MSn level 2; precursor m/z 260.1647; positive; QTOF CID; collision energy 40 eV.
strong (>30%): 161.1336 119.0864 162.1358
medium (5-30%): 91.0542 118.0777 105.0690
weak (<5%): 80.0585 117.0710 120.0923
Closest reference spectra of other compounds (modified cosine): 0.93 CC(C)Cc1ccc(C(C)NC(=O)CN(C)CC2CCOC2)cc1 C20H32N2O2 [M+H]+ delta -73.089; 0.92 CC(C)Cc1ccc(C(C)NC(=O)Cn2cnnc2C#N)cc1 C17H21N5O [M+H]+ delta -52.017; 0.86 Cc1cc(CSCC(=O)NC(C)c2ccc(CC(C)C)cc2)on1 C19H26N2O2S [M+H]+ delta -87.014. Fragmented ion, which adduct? [M+H-NH3]+. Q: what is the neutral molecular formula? C16H24N2O2. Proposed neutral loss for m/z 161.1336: C4H5NO2. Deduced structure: CC(C)Cc1ccc(C(C)C(=O)NC(C)C(N)=O)cc1.
